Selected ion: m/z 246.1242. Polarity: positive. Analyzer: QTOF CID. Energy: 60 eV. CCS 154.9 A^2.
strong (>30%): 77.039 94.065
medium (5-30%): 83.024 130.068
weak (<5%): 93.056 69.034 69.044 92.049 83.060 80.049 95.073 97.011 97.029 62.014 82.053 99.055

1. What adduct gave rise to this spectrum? [M+H]+
2. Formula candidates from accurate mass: C8H18F3N3S (-1.8 ppm), C13H15N3O2 (+2.0 ppm), C10H16FN3O3 (-2.6 ppm), C10H19ClF3N (+4.5 ppm); 10 CHNOPSFCl formulas within 10 ppm
3. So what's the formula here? C13H15N3O2
4. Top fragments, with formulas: 94.065 C6H8N+, 93.056 C6H7N+, 83.024 C3H3N2O+, 77.039 C6H5+, 69.044 C3H5N2+, 69.034 C4H5O+
5. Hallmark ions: 77.039 = phenyl
6. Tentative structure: Cc1noc(CCCC(=O)Nc2ccccc2)n1
7. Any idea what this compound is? 4-(3-methyl-1,2,4-oxadiazol-5-yl)-N-phenylbutanamide
